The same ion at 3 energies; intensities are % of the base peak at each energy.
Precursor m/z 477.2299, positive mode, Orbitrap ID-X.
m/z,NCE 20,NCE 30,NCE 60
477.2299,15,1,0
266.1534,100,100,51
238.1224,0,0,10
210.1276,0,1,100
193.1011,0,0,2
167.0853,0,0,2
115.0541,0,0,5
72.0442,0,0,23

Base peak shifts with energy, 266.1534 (C18H20NO+) first, then 210.1276 (C15H16N+) at the top of the ramp.
{"adduct": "[M+H]+", "formula": "C29H33ClN2O2", "smiles": "CN(C)C(=O)C(CCN1CCC(O)(c2ccc(Cl)cc2)CC1)(c1ccccc1)c1ccccc1", "name": "loperamide"}
